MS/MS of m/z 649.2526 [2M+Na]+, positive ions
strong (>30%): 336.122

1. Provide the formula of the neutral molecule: C18H19NO4
2. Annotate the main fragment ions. 336.122 C18H19NNaO4+
3. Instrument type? Bruker timsTOF Pro 2
4. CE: stepped 20/40/60 eV
5. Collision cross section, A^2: 246.7
